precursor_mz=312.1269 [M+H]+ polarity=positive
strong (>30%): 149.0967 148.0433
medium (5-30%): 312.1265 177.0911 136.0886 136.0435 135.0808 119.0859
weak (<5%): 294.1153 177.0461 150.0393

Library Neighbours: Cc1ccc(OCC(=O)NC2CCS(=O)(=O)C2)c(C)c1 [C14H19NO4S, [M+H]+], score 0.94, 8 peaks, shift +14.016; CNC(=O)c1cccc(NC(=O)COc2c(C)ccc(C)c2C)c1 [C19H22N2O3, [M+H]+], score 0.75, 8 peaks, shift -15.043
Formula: C15H21NO4S
Fragments: 294.1153 C15H20NO3S+, 177.0911 C11H13O2+, 149.0967 C10H13O+, 148.0433 C5H10NO2S+, 136.0886 C9H12O+, 136.0435 C4H10NO2S+, 135.0808 C9H11O+, 119.0859 C9H11+
Smiles: Cc1cc(C)c(OCC(=O)NC2CCS(=O)(=O)C2)c(C)c1
Instrument: Bruker timsTOF Pro 2
Collision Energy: 20 eV
Ccs: 176.4
